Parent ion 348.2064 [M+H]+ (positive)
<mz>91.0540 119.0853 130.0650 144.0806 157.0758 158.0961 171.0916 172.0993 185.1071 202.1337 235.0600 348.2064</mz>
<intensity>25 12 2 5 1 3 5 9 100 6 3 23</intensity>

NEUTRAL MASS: 347.1998
CANDIDATE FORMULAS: C12H23F2N9O (-0.7 ppm), C14H26F5N3O (-1.4 ppm), C22H25N3O (-1.8 ppm), C16H30ClN3O3 (+4.5 ppm); 12 CHNOPSFCl formulas within 5 ppm
FORMULA: C22H25N3O
FRAGMENTS: 185.1071 C12H13N2+, 119.0853 C9H11+, 91.0540 C7H7+
DIAGNOSTIC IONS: 91.0540 = benzyl/tropylium
GROUPS: amide, benzene ring, pyrazole
SMILES: CCC(C(=O)NCCc1ccc(-c2ccnn2C)cc1)c1ccccc1
INSTRUMENT: Orbitrap ID-X
COLLISION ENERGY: 45% (normalized)
